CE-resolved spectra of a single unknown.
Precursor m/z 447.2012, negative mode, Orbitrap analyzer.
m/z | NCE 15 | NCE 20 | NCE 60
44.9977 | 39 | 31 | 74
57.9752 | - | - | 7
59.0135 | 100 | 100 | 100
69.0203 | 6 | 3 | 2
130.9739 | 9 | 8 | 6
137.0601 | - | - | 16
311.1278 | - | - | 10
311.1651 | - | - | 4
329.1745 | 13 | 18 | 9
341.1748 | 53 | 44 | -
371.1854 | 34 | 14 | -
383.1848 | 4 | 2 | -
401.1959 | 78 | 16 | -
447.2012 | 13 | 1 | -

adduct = [M+HCOO]-
formula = C23H30O6
class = Steroids and steroid derivatives / Pregnane steroids
smiles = CC(=O)OCC(=O)C1(O)CCC2C3CCC4=CC(=O)CCC4(C)C3C(=O)CC21C
name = Cortisone acetate
